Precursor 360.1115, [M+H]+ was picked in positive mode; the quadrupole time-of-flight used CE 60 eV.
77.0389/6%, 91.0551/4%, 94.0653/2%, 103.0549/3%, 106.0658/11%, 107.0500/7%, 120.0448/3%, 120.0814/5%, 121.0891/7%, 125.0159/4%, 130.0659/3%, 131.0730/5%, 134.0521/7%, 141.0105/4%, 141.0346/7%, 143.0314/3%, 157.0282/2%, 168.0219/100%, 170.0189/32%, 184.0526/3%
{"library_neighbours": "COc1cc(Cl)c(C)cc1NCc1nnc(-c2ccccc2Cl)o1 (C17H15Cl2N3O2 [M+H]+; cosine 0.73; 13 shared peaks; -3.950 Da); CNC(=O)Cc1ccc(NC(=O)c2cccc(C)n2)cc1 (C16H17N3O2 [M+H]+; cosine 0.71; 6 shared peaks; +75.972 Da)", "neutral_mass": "359.1037", "formula": "C18H18ClN3O3", "fragments": "168.0219 C8H7ClNO+; 121.0891 C8H11N+; 107.0500 C7H7O+; 106.0658 C7H8N+; 77.0389 C6H5+", "smiles": "COc1cc(Cl)c(C)cc1NCc1nc(-c2ccccc2OC)no1"}
